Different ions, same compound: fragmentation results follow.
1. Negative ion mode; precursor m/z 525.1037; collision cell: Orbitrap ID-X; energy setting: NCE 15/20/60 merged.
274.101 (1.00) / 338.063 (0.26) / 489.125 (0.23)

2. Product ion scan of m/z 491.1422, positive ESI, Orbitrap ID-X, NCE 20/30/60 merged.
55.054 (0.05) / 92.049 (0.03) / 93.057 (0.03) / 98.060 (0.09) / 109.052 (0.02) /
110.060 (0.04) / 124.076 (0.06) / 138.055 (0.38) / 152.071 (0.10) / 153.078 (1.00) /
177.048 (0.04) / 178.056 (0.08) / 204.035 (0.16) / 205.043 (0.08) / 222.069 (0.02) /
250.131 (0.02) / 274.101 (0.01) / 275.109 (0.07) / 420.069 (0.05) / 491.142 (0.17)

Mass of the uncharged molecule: 490.1343 from 525.1037 as [M+Cl]-, 490.1349 from 491.1422 as [M+H]+.
1. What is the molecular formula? C22H26N4O5S2
2. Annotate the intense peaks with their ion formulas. from the [M+H]+ precursor, 205.043 C10H9N2OS+; 153.078 C8H11NO2+; 152.071 C8H10NO2+; 138.055 C7H8NO2+; 98.060 C5H8NO+
3. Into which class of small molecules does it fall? Sulfanilides
4. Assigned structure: COc1ccc(NS(=O)(=O)c2cc(-c3nc(C)c(C(=O)N4CCCC4)s3)n(C)c2)c(OC)c1
